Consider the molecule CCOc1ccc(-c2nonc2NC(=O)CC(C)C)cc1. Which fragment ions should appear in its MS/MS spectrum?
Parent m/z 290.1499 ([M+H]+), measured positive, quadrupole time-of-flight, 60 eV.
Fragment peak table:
90.0345 3, 91.0419 18, 91.0541 3 <C7H7+>, 93.0338 11 <C6H5O+>, 119.0370 100, 121.0288 50, 130.0289 2 <C8H4NO+>, 149.0601 13
